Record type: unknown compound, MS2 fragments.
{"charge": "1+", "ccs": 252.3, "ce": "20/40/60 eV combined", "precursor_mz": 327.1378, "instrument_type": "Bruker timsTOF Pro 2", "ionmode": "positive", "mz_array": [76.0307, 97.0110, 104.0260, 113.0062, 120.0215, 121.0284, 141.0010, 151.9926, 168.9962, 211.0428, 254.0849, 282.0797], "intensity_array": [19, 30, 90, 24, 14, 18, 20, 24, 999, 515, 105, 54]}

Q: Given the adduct [M+H]+, what is the neutral mass? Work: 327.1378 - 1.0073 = 326.1305 Da.
10 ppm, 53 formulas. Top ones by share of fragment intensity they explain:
C13H16F2N6O2 +0.7 ppm, 93%
C15H22N2O4S +1.5 ppm, 100%
C13H24F2N2OS2 +2.2 ppm, 90%
C10H23ClN6O2S +4.1 ppm, 96%
C12H20F2N2O6 +4.8 ppm, 93%
Formula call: C15H22N2O4S | +1.5 ppm | RDBE 6
Main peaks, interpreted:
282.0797 C13H16NO4S+, loss of dimethylamine or ethylamine (C2H7N)
254.0849 C12H16NO3S+, loss of C3H7NO
211.0428 C10H11O3S+, loss of C5H12N2O
168.9962 C7H5O3S+, loss of C8H18N2O
104.0260 C7H4O+, loss of C8H19N2O3S
Here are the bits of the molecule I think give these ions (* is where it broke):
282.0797 *C(=O)C(C)NC(=O)c1ccccc1S(=O)(=O)C(C)C
254.0849 *C(C)NC(=O)c1ccccc1S(=O)(=O)C(C)C
211.0428 *C(=O)c1ccccc1S(=O)(=O)C(C)C
168.9962 *C(=O)c1ccccc1S(*)(=O)=O
Answer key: N,N-dimethyl-2-{[2-(propane-2-sulfonyl)phenyl]formamido}propanamide (C15H22N2O4S); SMILES CC(NC(=O)c1ccccc1S(=O)(=O)C(C)C)C(=O)N(C)C
